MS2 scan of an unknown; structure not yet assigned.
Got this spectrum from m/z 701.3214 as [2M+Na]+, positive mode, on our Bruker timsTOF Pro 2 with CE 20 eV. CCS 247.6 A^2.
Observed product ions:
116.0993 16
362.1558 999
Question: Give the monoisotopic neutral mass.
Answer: 339.1646
Question: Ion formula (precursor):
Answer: C36H46F4N2NaO6+
Question: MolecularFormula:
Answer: C18H23F2NO3
Question: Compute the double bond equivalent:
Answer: 7
Question: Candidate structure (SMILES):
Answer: O=C(CCc1ccc(F)cc1F)N1CCCC1C1COCCC1O
